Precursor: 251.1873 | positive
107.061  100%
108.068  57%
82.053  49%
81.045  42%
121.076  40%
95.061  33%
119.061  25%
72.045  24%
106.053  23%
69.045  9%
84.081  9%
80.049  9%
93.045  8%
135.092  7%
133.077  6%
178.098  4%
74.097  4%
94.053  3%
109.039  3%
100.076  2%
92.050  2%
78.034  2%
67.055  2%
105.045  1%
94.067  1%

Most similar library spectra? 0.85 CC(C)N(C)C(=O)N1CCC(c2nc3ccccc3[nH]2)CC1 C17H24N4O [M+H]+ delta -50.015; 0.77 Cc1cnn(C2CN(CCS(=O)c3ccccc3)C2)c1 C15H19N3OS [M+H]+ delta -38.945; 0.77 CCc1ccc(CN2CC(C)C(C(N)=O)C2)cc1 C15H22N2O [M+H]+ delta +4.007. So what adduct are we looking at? [M+H]+. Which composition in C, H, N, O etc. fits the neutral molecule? C13H22N4O. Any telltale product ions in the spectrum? 84.081 = tetrahydropyridinium (piperidine type). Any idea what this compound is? N,N-diethyl-2-(1H-imidazol-2-yl)piperidine-1-carboxamide. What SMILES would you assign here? CCN(CC)C(=O)N1CCCCC1c1ncc[nH]1. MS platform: Bruker timsTOF Pro 2. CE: 60 eV. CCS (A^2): 156.7.
